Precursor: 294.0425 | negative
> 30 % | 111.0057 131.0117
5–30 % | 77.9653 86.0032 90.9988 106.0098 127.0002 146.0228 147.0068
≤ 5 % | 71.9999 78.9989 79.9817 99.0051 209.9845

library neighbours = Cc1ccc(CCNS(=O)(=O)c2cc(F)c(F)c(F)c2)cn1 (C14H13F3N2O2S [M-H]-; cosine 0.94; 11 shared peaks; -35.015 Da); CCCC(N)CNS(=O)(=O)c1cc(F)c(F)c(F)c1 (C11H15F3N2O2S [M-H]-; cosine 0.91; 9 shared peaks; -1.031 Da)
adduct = [M-H]-
candidate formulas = C7H16Cl2FN3O4 (-1.4 ppm), C11H12F3NO3S (+2.6 ppm), C10H10N5O4P (+9.3 ppm); 47 CHNOPSFCl formulas within 10 ppm
formula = C11H12F3NO3S
precursor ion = C11H11F3NO3S-
fragments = 131.0117 C6H2F3-; 111.0057 C6HF2-; 90.9988 C6F-; 77.9653 NO2S-
smiles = O=S(=O)(NCC(O)C1CC1)c1cc(F)c(F)c(F)c1
name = N-(2-cyclopropyl-2-hydroxyethyl)-3,4,5-trifluorobenzene-1-sulfonamide
instrument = Bruker timsTOF Pro 2
collision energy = 60 eV
ccs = 157.8
